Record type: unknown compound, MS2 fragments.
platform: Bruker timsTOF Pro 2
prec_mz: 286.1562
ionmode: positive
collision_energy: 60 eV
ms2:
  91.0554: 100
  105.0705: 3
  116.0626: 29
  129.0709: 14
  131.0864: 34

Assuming [M+H]+, subtracting the adduct gives 286.1562 - 1.0073 = 285.1489 Da for the neutral.
Taking C16H19N3O2 from the 22 candidates at 10 ppm (+4.2 ppm error, RDBE 9).
Going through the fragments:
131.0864 C10H11+, loss of C6H9N3O2
129.0709 C10H9+, loss of C6H11N3O2
116.0626 C9H8+, loss of C7H12N3O2
91.0554 C7H7+, loss of C9H13N3O2; benzyl/tropylium
Fragment-to-structure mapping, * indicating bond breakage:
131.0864 *C1CCCc2ccccc21
129.0709 *C1CCCc2ccccc21
116.0626 *CCCc1ccccc1*
91.0554 *Cc1ccccc1*
In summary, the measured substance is C1Cc2ccccc2C(NC(=O)CCc2nnc(C)o2)C1, of composition C16H19N3O2.
